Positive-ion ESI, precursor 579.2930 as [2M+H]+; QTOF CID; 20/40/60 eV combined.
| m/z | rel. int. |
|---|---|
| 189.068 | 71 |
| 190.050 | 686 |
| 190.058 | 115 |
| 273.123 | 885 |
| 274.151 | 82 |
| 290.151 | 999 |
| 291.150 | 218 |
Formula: C15H19N3O3
Smiles: NCC(NC(=O)c1ccc(N2CCOC2=O)cc1)C1CC1
Name: N-(2-amino-1-cyclopropylethyl)-4-(2-oxo-1,3-oxazolidin-3-yl)benzamide
